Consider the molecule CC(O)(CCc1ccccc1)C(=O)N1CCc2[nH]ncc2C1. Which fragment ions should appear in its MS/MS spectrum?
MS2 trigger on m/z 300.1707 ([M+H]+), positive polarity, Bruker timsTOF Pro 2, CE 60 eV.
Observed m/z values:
strong (>30%): 80.0496 91.0544 95.0605
medium (5-30%): 68.0496 107.0606 122.0712 124.0871
weak (<5%): 65.0389 81.0451 115.0551 129.0698 131.0853 141.0690 144.0574
